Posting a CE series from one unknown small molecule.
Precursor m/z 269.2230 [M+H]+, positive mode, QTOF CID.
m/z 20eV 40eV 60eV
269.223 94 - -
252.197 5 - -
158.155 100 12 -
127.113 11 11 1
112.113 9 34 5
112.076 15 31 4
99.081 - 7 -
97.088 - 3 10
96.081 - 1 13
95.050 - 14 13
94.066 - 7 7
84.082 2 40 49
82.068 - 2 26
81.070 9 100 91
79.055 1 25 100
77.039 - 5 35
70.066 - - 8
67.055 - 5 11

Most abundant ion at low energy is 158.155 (C9H20NO+); at high energy it is 79.055 (C6H7+).
Which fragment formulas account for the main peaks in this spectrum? 158.155 C9H20NO+; 127.113 C8H15O+; 112.113 C7H14N+; 112.076 C6H10NO+; 96.081 C6H10N+; 95.050 C6H7O+; 84.082 C5H10N+; 81.070 C6H9+. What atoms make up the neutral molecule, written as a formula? C15H28N2O2. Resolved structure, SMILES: N(C)(C(=O)C1CCCC1N)C1CC(OCC)C1(C)C. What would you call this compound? 2-amino-N-(3-ethoxy-2,2-dimethylcyclobutyl)-N-methylcyclopentane-1-carboxamide.
